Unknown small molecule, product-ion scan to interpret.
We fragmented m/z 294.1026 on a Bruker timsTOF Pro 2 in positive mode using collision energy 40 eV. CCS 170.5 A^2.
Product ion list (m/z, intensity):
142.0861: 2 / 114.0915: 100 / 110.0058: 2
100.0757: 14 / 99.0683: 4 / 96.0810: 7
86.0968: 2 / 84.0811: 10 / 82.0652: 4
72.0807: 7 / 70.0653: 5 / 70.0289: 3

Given [M+H]+, one obtains M = 294.1026 - 1.0073 = 293.0953 Da.
Of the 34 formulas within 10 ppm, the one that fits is C12H15N5O2S (+2.3 ppm, RDBE 8).
Can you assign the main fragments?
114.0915 C6H12NO+, loss of C6H4N4OS
100.0757 C5H10NO+, loss of C7H6N4OS; methylene-morpholinium
96.0810 C6H10N+, loss of C6H6N4O2S
84.0811 C5H10N+, loss of C7H6N4O2S
72.0807 C4H10N+, loss of C8H6N4O2S
Cleavage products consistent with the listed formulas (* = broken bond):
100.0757 *N1CCOC(C)C1
The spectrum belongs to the C12H15N5O2S compound CC1CN(C(=O)Cn2nnc(-c3cccs3)n2)CCO1.
